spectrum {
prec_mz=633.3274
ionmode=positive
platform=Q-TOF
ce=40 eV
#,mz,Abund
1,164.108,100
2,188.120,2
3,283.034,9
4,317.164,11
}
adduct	[2M+H]+
neutral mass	316.1609
formula	C18H24N2OS
fragments	164.108 C10H14NO+
smiles	Cc1cc(C(=O)NCCSc2ccccc2)c(C)n1C(C)C
